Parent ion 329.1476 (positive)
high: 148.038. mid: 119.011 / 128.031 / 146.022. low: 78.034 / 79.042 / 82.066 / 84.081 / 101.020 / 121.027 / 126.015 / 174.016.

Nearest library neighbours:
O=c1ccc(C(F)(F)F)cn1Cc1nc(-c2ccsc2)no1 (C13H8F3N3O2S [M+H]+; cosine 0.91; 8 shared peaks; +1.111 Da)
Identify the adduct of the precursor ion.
[M+H]+
Formulas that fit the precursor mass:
C16H19F3N2O2 (+1.4 ppm), C12H26FN2O3PS (+5.3 ppm), C14H18F6N2 (+8.9 ppm), C11H17F5N6 (-9.6 ppm); 49 CHNOPSFCl formulas within 10 ppm
Best-fit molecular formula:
C16H19F3N2O2
Looking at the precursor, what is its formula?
C16H20F3N2O2+
What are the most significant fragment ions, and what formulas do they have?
174.016 C7H3F3NO+, 148.038 C6H5F3N+, 146.022 C6H3F3N+, 126.015 C6H2F2N+
Compute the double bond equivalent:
7
SMILES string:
FC(F)(F)c1cnccc1C(=O)N1CCCC(OCC2CC2)C1
Instrument:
Bruker timsTOF Pro 2
CE:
60 eV
Collision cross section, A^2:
172.4
